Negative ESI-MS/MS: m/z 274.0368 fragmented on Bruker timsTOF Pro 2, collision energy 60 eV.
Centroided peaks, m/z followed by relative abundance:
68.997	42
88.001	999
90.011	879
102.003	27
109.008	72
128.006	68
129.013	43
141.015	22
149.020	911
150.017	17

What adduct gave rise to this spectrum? [M-H]-
neutral_monoisotopic_mass: 275.0437
Write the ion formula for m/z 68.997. CF3-
What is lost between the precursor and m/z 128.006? C7H8ClF
Which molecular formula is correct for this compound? C11H9ClF3N3
Rings/DBs: 7
Suggested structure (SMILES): FC(F)(F)c1c[nH]c(NCc2ccccc2Cl)n1
Proper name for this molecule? N-[(2-chlorophenyl)methyl]-4-(trifluoromethyl)-1H-imidazol-2-amine
